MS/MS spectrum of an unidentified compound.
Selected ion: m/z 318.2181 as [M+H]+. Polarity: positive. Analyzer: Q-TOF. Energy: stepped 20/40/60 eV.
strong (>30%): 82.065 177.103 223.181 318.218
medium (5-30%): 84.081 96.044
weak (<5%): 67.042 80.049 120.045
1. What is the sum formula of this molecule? C18H27N3O2
2. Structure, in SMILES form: n1cccc(OC2CCN(CC(=O)NCC3CCCCC3)C2)c1
